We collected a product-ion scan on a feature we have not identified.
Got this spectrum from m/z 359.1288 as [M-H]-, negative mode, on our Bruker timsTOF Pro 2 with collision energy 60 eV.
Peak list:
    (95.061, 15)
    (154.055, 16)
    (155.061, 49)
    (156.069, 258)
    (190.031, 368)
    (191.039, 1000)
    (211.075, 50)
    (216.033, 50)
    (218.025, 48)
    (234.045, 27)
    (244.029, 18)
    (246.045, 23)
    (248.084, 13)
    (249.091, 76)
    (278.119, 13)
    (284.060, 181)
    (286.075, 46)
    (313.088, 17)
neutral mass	360.1353
precursor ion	C18H20ClN4O2-
fragments	284.060 C15H11ClN3O-; 216.033 C11H7ClN3-; 191.039 C10H8ClN2-; 156.069 C10H8N2-; 155.061 C10H7N2-
formula	C18H21ClN4O2
rdbe	10
groups	amide, tertiary amine, benzene ring, morpholine, pyrrolidine, imidazole, aryl chloride
smiles	Cc1[nH]c(-c2cccc(Cl)c2)nc1C(=O)N1CC2OCCN(C)C2C1
